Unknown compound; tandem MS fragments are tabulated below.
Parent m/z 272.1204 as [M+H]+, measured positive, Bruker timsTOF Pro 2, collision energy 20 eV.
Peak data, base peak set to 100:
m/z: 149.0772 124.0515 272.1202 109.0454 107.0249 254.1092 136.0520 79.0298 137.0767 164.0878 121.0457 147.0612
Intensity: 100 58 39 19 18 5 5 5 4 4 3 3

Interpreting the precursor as [M+H]+ gives M = 272.1204 - 1.0073, i.e. 271.1131 Da.
The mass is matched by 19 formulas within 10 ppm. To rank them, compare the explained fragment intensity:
C12H15F2N3O2 -0.4 ppm, 100%
C15H14FN3O +3.8 ppm, 100%
C12H18FN3OS -8.6 ppm, 98%
Candidates C15H14FN3O and C12H15F2N3O2 share identical fragment coverage; final call C15H14FN3O (+3.8 ppm, RDBE 10).
Peak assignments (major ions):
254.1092 C15H13FN3+, loss of water (H2O)
149.0772 C10H10F+, loss of C5H5N3O
137.0767 C9H10F+, loss of C6H5N3O
136.0520 C6H6N3O+, loss of C9H9F
124.0515 C5H6N3O+, loss of C10H9F
109.0454 C7H6F+, loss of C8H9N3O; fluorobenzyl
107.0249 C5H3N2O+, loss of C10H12FN
Annotated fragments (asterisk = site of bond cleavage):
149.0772 *CC1(c2ccc(F)cc2)CC1
137.0767 *C1(c2ccc(F)cc2)CC1
136.0520 *CNC(=O)c1cnccn1
124.0515 *NC(=O)c1cnccn1
Solution: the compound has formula C15H14FN3O and SMILES O=C(NCC1(c2ccc(F)cc2)CC1)c1cnccn1.
Caveat: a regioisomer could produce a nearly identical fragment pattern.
